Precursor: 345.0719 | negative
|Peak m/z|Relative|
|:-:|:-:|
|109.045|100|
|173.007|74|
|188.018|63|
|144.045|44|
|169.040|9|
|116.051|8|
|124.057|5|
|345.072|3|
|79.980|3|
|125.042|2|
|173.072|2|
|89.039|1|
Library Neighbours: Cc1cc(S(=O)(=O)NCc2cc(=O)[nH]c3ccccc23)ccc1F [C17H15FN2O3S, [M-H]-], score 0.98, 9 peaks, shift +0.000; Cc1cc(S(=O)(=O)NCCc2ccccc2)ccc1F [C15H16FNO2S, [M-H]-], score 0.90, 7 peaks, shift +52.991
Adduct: [M-H]-
Formula: C17H15FN2O3S
Rdbe: 11
Smiles: Cc1cc(F)ccc1S(=O)(=O)NCc1cc(=O)[nH]c2ccccc12
Instrument: Bruker timsTOF Pro 2
Collision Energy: 40 eV
Ccs: 173.6
